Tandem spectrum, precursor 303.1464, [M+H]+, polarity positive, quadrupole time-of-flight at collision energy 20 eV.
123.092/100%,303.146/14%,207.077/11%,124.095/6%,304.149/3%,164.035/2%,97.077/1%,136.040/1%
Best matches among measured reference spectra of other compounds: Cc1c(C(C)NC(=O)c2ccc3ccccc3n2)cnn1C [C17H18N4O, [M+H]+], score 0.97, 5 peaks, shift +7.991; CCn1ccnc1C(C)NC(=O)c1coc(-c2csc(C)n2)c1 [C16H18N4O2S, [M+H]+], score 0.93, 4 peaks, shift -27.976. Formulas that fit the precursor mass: C15H18N4O3 (+4.1 ppm), C12H22ClF3N2O (+6.1 ppm), C20H18N2O (-9.2 ppm); 32 CHNOPSFCl formulas within 10 ppm. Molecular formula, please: C15H18N4O3. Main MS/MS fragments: 207.077 C10H11N2O3+; 123.092 C7H11N2+. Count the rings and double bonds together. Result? 9. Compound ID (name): methyl 6-{[1-(1,5-dimethyl-1H-pyrazol-4-yl)ethyl]carbamoyl}pyridine-3-carboxylate. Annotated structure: COC(=O)c1ccc(C(=O)NC(C)c2cnn(C)c2C)nc1.
